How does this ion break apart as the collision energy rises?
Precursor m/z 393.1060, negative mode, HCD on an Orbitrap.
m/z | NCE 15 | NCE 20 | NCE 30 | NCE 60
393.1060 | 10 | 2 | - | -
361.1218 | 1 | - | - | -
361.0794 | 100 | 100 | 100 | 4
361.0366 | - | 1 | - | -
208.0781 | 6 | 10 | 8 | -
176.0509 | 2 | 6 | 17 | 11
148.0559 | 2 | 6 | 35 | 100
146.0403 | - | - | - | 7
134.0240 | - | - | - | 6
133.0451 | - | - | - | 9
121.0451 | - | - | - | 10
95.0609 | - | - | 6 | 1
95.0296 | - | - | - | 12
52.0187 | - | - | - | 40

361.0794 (C18H12F3N2O3-) rules the low-energy spectrum, and 148.0559 (C9H7FN-) rules the high-energy one.
adduct	[M-H]-
formula	C19H17F3N2O4
smiles	COC(=O)N1CCc2ccc(F)cc2C1C(=O)Nc1cccc(OC(F)F)c1
